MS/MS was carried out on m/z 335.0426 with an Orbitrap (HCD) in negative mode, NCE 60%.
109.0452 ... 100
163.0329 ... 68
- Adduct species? [M+Cl]-
- Which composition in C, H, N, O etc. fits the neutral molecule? C16H13FN2OS
- Which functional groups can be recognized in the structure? amide; benzene ring; thiazole; aryl fluoride
- What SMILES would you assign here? c1cc(NC(=O)Cc2ccc(F)cc2)cc2sc(C)nc12
